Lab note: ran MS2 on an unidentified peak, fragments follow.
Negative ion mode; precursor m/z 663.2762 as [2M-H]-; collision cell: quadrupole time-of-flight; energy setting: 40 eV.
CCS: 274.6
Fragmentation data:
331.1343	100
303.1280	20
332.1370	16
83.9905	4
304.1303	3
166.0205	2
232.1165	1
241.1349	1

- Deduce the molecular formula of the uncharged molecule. C15H20N6OS
- Predicted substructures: amide, thiazole
- Inferred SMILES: CC(C)=CC1C(C(=O)NCc2nc(-c3nn[nH]n3)cs2)C1(C)C
